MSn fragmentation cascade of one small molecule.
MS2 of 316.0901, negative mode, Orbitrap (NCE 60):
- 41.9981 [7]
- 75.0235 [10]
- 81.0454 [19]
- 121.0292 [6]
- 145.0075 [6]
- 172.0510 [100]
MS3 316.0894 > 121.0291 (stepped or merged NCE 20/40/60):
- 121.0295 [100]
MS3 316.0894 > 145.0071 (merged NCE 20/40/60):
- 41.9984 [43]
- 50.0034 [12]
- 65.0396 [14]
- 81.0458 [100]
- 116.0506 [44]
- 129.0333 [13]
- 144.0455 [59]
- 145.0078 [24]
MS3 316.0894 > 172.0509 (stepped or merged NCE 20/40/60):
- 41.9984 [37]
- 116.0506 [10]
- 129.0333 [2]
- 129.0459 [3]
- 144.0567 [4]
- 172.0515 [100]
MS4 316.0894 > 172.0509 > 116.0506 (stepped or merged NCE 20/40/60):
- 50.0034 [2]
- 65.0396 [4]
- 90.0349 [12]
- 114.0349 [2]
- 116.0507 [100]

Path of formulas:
C16H12F2N3O2- -(C9H7F2N3)-> C7H5O2-
C16H12F2N3O2- -(C7H6F2O)-> C9H6N3O- -(CN2O)-> C8H6N-
Ionized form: [M-H]-. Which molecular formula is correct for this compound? C16H13F2N3O2. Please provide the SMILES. Cc1[nH]nc2cc(NC(=O)c3cccc(OC(F)F)c3)ccc12.
